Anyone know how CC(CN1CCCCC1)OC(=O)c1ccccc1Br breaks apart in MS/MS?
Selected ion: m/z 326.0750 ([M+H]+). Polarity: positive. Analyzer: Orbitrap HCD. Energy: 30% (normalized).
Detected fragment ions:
big peaks [>30%]	126.128 [C8H16N+]
mid-size peaks [5-30%]	182.944 [C7H4BrO+]; 240.986 [C10H10BrO2+]; 326.075 [C15H21BrNO2+]
